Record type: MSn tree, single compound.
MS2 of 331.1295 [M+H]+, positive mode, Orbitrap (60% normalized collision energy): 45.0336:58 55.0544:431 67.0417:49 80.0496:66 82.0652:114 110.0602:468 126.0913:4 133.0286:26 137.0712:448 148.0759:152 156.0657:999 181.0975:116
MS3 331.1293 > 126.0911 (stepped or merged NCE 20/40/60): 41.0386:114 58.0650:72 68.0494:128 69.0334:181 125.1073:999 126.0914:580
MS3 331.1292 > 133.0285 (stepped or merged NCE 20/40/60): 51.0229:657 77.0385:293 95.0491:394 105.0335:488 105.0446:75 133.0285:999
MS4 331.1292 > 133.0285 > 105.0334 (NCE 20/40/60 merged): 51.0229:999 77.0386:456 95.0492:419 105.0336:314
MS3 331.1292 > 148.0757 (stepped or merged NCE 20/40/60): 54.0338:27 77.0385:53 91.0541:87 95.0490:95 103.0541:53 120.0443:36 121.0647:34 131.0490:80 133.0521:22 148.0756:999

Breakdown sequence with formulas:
C17H19N2O5+ -(C9H14N2O3)-> C8H5O2+ -(CO)-> C7H5O+
C17H19N2O5+ -(C8H9NO4)-> C9H10NO+
What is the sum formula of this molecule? C17H18N2O5. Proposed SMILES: CCCc1nc(C(=O)N2CCOc3ccccc3C2C(=O)O)co1.
